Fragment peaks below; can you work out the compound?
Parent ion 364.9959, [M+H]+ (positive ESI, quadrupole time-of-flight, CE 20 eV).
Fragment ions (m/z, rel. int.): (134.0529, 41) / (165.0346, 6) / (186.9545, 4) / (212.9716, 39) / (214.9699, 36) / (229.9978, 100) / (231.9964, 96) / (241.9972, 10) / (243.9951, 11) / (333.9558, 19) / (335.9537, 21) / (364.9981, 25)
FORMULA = C12H14BrFN2O3S
SMILES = CNS(=O)(=O)CC(=O)NC1CC1c1ccc(Br)c(F)c1
